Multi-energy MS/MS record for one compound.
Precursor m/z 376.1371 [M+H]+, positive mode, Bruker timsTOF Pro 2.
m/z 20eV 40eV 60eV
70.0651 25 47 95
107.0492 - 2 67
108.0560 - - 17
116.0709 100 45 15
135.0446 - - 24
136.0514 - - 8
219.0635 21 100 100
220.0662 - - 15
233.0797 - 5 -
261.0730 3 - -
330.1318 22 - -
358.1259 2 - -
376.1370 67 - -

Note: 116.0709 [C5H10NO2+] is the top peak at low CE, replaced by 219.0635 [C10H10F3O2+] once the energy is high.
1. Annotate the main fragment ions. 330.1318 C16H19F3NO3+; 219.0635 C10H10F3O2+; 135.0446 C8H7O2+; 116.0709 C5H10NO2+; 107.0492 C7H7O+; 70.0651 C4H8N+
2. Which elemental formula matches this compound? C17H20F3NO5
3. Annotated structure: COc1cc(CCC(=O)N2CCCC2C(=O)O)ccc1OCC(F)(F)F
